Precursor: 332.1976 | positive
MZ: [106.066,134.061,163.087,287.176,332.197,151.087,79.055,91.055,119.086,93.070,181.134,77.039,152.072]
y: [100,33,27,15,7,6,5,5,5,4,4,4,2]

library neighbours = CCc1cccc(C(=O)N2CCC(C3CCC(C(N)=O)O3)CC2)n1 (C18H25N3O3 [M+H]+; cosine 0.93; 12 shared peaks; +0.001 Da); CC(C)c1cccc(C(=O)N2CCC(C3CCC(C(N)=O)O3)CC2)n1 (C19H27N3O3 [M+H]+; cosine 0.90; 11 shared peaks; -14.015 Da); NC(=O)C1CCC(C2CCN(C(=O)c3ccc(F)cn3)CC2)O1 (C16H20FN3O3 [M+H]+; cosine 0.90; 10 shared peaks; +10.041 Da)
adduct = [M+H]+
formula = C18H25N3O3
precursor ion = C18H26N3O3+
fragments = 163.087 C9H11N2O+; 134.061 C8H8NO+; 106.066 C7H8N+
smiles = CCc1ccnc(C(=O)N2CCC(C3CCC(C(N)=O)O3)CC2)c1
instrument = Bruker timsTOF Pro 2
collision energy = 40 eV
ccs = 176.3
